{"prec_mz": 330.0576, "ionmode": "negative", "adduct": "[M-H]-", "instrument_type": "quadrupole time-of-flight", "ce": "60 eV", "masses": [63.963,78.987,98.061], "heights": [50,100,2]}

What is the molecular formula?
C14H18ClNO4S
Can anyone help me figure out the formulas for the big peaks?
78.987 CH3O2S-; 63.963 O2S-
Molecular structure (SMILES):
COc1cc(Cl)ccc1C(=O)NCC1(CS(C)(=O)=O)CC1
